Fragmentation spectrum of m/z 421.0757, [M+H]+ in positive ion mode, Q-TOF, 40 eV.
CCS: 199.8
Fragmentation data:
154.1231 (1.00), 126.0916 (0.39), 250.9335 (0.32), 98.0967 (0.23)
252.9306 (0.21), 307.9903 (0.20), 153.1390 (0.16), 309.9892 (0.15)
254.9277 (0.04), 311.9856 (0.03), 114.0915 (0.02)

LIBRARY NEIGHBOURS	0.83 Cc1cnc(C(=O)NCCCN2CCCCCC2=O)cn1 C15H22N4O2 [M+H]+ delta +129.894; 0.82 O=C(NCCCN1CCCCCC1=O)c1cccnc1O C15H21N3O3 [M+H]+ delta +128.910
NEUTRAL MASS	420.0677
FORMULA	C17H22Cl2N2O4S
FRAGMENTS	250.9335 C8H5Cl2O3S+, 154.1231 C9H16NO+, 126.0916 C7H12NO+
SMILES	CS(=O)(=O)c1cc(C(=O)NCCCN2CCCCCC2=O)c(Cl)cc1Cl
